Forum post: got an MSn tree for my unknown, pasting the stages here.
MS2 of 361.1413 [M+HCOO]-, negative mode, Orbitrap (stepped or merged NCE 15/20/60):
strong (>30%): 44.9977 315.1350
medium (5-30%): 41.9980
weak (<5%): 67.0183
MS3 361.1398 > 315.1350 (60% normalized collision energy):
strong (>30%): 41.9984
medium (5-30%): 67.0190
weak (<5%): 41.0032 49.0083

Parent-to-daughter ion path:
C18H21N2O6- -(CH2O2)-> C17H19N2O4-
formula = C17H20N2O4
smiles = CCCOc1cccc(C(=O)NCCNC(=O)c2ccco2)c1
name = N-{2-[(3-propoxybenzoyl)amino]ethyl}-2-furamide
